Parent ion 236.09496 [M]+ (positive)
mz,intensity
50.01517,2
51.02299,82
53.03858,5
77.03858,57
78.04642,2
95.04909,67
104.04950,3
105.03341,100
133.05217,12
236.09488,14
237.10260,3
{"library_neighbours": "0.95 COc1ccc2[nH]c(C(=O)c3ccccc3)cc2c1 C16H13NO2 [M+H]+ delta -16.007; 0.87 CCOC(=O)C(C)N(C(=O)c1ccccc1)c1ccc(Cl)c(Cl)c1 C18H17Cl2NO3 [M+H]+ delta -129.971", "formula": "C15H12N2O", "class": "Indoles and derivatives / Indoles", "groups": "amide; benzene ring; indole", "smiles": "O=C(Nc1ccc2[nH]ccc2c1)c1ccccc1", "name": "N-(1H-indol-5-yl)benzamide", "instrument": "Orbitrap ID-X, MSn scans merged into one pseudo-MS2", "collision_energy": "merged NCE 20/30/40/60"}
